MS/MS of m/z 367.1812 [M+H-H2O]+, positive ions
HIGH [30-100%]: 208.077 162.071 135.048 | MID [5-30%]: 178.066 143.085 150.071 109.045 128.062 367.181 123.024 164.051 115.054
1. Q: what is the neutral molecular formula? C22H25FN2O3
2. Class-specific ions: 109.045 = fluorobenzyl
3. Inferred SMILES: O=C(NCC1(C(O)c2ccccc2)CC1)c1cc(F)ccc1N1CCOCC1
4. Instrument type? Orbitrap ID-X, MSn scans merged into one pseudo-MS2
5. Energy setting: NCE 20/30/40/60 merged
